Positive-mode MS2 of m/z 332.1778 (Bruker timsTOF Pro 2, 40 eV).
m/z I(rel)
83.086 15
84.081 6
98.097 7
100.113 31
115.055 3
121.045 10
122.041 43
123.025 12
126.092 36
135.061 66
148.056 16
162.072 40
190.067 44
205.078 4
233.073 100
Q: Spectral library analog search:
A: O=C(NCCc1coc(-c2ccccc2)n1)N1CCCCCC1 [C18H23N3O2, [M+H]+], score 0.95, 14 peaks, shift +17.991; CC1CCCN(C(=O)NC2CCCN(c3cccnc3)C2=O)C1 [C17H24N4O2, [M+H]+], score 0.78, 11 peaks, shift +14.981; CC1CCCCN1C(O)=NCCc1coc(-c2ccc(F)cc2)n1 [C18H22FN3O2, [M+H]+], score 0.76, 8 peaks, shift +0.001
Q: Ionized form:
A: [M+H]+
Q: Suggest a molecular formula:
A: C18H22FN3O2
Q: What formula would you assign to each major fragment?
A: 233.073 C12H10FN2O2+, 190.067 C11H9FNO+, 162.072 C10H9FN+, 148.056 C9H7FN+, 126.092 C7H12NO+, 100.113 C6H14N+, 98.097 C6H12N+, 83.086 C6H11+
Q: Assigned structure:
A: CC1CCCN(C(=O)NCCc2coc(-c3ccc(F)cc3)n2)C1
Q: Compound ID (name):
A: N-{2-[2-(4-fluorophenyl)-1,3-oxazol-4-yl]ethyl}-3-methylpiperidine-1-carboxamide
